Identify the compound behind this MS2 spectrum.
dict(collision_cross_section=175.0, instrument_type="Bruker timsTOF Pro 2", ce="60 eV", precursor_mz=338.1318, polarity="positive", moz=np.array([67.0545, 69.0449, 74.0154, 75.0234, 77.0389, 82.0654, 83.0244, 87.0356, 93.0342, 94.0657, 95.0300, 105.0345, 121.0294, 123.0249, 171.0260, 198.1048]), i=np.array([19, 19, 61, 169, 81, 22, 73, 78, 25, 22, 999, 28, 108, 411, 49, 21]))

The [M+H]+ assignment implies a neutral mass of 338.1318 - 1.0073 = 337.1245 Da.
Taking C16H17F2N3O3 from the 59 candidates at 10 ppm (+2.2 ppm error, RDBE 9).
Product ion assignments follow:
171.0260 C8H5F2O2+, loss of C8H13N3O
83.0244 C3H3N2O+, loss of C13H15F2NO2
77.0389 C6H5+, loss of C10H13F2N3O3; phenyl
75.0234 C6H3+, loss of C10H15F2N3O3
Interpreted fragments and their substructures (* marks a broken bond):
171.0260 *C(=O)c1ccccc1OC(F)F
83.0244 *c1nc(C)no1
77.0389 *c1ccccc1*
75.0234 *c1ccccc1*
Correct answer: Cc1noc(C2CCN(C(=O)c3ccccc3OC(F)F)CC2)n1 with formula C16H17F2N3O3
